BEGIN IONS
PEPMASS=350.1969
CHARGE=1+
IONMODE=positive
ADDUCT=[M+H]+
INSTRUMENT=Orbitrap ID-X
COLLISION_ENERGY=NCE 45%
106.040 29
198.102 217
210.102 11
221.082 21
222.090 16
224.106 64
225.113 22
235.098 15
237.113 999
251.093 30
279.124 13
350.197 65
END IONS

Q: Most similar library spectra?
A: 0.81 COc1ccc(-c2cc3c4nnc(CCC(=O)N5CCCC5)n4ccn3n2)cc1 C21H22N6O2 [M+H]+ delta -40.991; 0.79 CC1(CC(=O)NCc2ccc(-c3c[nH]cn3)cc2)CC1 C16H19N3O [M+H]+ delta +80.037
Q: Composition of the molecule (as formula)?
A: C20H23N5O
Q: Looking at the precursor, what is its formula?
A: C20H24N5O+
Q: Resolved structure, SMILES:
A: Cc1ccc(-c2nc3cnccn3c2NCCC(=O)NCC2CC2)cc1
Q: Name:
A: N-(CYCLOPROPYLMETHYL)-3-{[2-(4-METHYLPHENYL)IMIDAZO[1,2-A]PYRAZIN-3-YL]AMINO}PROPANAMIDE
